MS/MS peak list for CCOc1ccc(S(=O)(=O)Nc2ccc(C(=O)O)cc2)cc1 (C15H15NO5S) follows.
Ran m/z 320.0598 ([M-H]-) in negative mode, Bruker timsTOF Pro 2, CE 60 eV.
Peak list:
108.0214 : 100
156.9965 : 93 <C6H5O3S->
92.0262 : 89 <C6H4O->
143.0504 : 65
93.0340 : 57 <C6H5O->
182.0606 : 35
181.0528 : 21
183.0687 : 20
91.0425 : 17 <C6H5N->
90.0339 : 16 <C6H4N->
115.0559 : 13
92.0495 : 12 <C6H6N->
CCS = 176.5
